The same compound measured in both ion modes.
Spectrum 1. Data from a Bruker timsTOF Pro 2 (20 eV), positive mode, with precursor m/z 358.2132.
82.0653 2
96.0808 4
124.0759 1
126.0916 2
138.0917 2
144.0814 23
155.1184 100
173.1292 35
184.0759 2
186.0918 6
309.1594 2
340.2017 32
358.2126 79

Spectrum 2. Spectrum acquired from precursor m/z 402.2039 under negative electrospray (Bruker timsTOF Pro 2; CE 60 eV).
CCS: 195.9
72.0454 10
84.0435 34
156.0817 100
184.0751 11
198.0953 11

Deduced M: 357.2059 from 358.2132 as [M+H]+, 357.2057 from 402.2039 as [M+HCOO]-.
formula	C20H27N3O3
fragments	from the [M+H]+ precursor, 340.2017 C20H26N3O2+; 186.0918 C12H12NO+; 173.1292 C8H17N2O2+; 155.1184 C8H15N2O+; 144.0814 C10H10N+
smiles	CNC(=O)CC1(O)CCCN(C(=O)CCc2cn(C)c3ccccc23)C1
